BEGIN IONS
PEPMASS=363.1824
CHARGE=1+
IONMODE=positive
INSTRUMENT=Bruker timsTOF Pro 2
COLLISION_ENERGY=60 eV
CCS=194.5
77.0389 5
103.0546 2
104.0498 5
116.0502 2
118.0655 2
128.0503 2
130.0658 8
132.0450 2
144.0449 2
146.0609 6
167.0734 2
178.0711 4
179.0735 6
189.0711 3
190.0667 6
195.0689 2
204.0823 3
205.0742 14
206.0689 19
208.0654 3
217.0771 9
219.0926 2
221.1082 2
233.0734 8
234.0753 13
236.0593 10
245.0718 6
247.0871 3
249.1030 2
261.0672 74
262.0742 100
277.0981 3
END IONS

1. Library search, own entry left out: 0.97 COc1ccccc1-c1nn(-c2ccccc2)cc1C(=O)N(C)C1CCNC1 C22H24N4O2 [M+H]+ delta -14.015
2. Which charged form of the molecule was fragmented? [M+H]+
3. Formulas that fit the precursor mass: C21H22N4O2 (+2.3 ppm), C11H20F2N10O2 (+3.4 ppm), C17H28ClFN2O3 (-5.9 ppm); 66 CHNOPSFCl formulas within 10 ppm
4. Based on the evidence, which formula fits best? C21H22N4O2
5. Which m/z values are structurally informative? 77.0389 = phenyl
6. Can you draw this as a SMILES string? COc1ccccc1-c1nn(-c2ccccc2)cc1C(=O)NC1CCNC1
7. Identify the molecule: 3-(2-methoxyphenyl)-1-phenyl-N-(pyrrolidin-3-yl)-1H-pyrazole-4-carboxamide
